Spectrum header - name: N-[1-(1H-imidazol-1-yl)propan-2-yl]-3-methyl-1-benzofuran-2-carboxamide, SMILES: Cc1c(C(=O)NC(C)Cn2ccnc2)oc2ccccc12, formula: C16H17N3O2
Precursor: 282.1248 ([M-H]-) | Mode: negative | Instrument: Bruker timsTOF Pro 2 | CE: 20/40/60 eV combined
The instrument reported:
moz: [282.127,131.050,103.055,67.030]
height: [48,100,12,31]
Ion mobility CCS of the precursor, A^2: 171.5
